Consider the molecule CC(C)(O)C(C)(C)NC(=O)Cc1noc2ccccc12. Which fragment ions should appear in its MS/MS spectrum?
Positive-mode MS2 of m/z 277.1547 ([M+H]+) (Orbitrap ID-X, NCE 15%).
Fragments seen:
**Strong** 177.066 259.144
**Medium** 83.085 100.112 277.155
**Weak** 160.039
